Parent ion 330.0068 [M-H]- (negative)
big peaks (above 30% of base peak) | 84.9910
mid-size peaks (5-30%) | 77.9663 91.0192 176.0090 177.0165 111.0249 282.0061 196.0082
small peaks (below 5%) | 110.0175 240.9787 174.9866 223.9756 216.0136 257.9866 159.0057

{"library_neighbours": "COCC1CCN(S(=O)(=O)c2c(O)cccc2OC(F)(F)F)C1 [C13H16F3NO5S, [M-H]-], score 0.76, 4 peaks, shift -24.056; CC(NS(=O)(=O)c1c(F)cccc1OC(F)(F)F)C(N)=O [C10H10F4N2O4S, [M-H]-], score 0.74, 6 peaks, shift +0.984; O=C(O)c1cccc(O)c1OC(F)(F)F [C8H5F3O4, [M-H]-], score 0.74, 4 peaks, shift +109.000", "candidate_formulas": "C10H9F4NO5S (+1.0 ppm), C12H6F4N3O2P (+2.1 ppm), C13H3F2N5O4 (-3.7 ppm), C11H5N7O4S (+5.1 ppm), C8H7ClFN9OS (-7.9 ppm); 91 CHNOPSFCl formulas within 10 ppm", "formula": "C10H9F4NO5S", "fragments": "174.9866 C6H4FO3S-, 111.0249 C6H4FO-, 110.0175 C6H3FO-, 91.0192 C6H3O-, 84.9910 CF3O-, 77.9663 NO2S-", "smiles": "c1(S(=O)(=O)NC(C)C(=O)O)c(F)cccc1OC(F)(F)F", "name": "2-[2-fluoro-6-(trifluoromethoxy)benzenesulfonamido]propanoic acid", "instrument": "Bruker timsTOF Pro 2", "collision_energy": "40 eV", "ccs": "217.7"}
